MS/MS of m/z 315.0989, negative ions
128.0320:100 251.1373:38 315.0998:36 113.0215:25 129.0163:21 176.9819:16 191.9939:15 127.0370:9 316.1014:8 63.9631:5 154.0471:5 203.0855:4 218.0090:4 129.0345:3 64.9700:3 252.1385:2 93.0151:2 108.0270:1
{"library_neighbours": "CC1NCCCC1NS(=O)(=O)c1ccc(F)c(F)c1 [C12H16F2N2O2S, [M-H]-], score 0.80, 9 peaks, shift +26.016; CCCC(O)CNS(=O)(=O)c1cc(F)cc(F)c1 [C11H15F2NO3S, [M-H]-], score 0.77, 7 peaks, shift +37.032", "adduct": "[M-H]-", "neutral_mass": "316.1057", "formula": "C14H18F2N2O2S", "smiles": "O=S(=O)(NC1CCN2CCCCC12)c1cc(F)cc(F)c1", "instrument": "Bruker timsTOF Pro 2", "collision_energy": "40 eV", "ccs": "168.4"}
